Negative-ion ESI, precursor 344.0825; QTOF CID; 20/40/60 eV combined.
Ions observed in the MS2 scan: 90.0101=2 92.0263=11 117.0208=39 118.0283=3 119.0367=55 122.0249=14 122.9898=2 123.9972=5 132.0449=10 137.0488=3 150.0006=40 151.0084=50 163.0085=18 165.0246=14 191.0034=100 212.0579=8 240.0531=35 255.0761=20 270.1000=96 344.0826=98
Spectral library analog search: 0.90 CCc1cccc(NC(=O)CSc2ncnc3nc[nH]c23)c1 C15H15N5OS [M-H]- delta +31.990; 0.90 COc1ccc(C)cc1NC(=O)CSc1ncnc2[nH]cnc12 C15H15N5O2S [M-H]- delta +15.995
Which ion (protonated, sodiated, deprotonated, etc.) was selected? [M-H]-
Give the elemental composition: C15H15N5O3S
Key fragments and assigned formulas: 191.0034 C7H3N4OS-; 163.0085 C6H3N4S-; 151.0084 C5H3N4S-; 119.0367 C5H3N4-; 117.0208 C5HN4-
So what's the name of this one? N-(3,4-dimethoxyphenyl)-2-(9H-purin-6-ylsulfanyl)acetamide
Elucidated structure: COc1ccc(NC(=O)CSc2ncnc3[nH]cnc23)cc1OC
